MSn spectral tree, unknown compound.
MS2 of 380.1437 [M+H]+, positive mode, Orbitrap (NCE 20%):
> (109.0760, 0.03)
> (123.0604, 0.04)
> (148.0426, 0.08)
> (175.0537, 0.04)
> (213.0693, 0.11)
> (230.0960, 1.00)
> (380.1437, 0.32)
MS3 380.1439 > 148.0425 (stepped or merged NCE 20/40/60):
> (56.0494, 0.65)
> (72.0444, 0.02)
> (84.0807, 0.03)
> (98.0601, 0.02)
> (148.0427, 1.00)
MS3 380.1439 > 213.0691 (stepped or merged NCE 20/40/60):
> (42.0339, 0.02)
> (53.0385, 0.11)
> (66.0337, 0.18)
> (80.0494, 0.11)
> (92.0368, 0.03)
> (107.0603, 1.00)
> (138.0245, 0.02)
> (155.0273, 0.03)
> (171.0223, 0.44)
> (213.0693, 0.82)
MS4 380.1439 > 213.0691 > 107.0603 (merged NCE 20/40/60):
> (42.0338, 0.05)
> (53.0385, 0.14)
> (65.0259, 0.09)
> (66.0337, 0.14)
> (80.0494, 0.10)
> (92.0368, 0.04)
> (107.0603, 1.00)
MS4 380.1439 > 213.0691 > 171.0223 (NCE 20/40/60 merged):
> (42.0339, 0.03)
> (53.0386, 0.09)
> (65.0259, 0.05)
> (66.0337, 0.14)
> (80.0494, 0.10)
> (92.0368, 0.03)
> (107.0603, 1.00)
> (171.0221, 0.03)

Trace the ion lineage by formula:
C18H23FN3O3S+ -(C13H13FN2O)-> C5H10NO2S+
C18H23FN3O3S+ -(C9H10FNO)-> C9H13N2O2S+ -(C3H6O2S)-> C6H7N2+
C18H23FN3O3S+ -(C9H10FNO)-> C9H13N2O2S+ -(C3H6)-> C6H7N2O2S+
Question: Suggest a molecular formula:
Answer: C18H22FN3O3S
Question: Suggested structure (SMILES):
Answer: Cn1cc(C2CS(=O)(=O)CCCN2C(=O)CCc2ccccc2F)cn1
